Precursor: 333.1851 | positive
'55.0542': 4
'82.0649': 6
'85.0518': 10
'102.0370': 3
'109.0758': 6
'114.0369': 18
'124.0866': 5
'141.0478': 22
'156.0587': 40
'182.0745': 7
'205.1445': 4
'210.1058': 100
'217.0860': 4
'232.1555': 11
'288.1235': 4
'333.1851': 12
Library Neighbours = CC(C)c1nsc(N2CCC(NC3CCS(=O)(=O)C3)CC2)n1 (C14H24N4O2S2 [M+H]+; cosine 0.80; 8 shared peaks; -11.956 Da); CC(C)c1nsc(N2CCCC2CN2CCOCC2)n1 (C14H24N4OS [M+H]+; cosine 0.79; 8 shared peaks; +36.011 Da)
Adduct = [M+H]+
Formula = C16H24N6S
Groups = piperidine; pyrimidine
Smiles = Cc1cnc(N(C)C2CCCN(c3nc(C(C)C)ns3)C2)nc1
Instrument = Orbitrap ID-X
Collision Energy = NCE 45%
